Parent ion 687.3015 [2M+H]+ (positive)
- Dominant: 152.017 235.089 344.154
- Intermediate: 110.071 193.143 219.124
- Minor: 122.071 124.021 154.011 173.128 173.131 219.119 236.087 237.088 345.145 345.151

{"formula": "C17H21N5OS", "fragments": "344.154 C17H22N5OS+, 235.089 C12H15N2OS+, 219.124 C11H15N4O+, 152.017 C7H6NOS+, 110.071 C5H8N3+", "groups": "amide; piperidine; thiazole", "smiles": "CN(c1cccnn1)C1CCN(C(=O)c2cnc(C3CC3)s2)CC1", "instrument": "Bruker timsTOF Pro 2", "collision_energy": "60 eV", "ccs": "249.8"}
